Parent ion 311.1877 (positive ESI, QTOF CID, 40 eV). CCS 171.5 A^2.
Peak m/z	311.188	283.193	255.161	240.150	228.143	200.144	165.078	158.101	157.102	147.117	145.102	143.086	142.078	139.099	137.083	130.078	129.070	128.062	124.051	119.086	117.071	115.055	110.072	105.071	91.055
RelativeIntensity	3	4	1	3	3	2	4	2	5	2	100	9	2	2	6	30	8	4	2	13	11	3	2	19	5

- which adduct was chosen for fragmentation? [M+H]+
- Molecular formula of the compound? C18H22N4O
- Determine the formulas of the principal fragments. 145.102 C11H13+, 130.078 C10H10+, 119.086 C9H11+, 117.071 C9H9+, 105.071 C8H9+
- Can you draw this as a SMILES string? Cc1cc(C)cc(C2(C(=O)N3CCn4nc(C)nc4C3)CC2)c1
